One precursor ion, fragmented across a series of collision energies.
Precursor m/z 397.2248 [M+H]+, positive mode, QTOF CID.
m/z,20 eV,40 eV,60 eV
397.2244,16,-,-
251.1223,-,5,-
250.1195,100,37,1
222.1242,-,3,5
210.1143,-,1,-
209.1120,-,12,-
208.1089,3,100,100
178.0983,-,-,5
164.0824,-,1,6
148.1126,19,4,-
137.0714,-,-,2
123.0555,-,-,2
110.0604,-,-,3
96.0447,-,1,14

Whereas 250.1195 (C12H16N3O3+) is the most intense fragment under gentle conditions, 208.1089 (C10H14N3O2+) prevails under harsh ones.
Question: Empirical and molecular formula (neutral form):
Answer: C22H28N4O3
Question: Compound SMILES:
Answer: Cc1nc(N2CCOCC2)[nH]c(=O)c1CCC(=O)N1Cc2ccccc2CC1C
